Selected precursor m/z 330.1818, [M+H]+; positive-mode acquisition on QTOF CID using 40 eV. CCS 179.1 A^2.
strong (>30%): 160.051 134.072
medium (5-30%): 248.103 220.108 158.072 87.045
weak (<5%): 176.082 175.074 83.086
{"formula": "C18H23N3O3", "smiles": "O=C(Nc1nc2ccccc2n1C1CCCCC1)C1COCCO1", "name": "N-(1-cyclohexyl-1H-1,3-benzodiazol-2-yl)-1,4-dioxane-2-carboxamide"}
